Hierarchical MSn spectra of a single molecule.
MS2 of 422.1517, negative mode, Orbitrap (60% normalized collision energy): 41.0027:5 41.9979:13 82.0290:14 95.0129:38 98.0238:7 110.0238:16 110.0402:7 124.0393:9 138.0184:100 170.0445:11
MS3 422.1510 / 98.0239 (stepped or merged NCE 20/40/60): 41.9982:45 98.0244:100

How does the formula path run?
C23H21FN3O4-, minus C19H17FN2O2 gives C4H4NO2-
Precursor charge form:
[M-H]-
Based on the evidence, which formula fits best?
C23H22FN3O4
What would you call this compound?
EiM08-09419
Resolved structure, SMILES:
COC(=O)C(Cc1c[nH]c2ccccc12)NC(=O)C1CC(=O)N(c2ccccc2F)C1
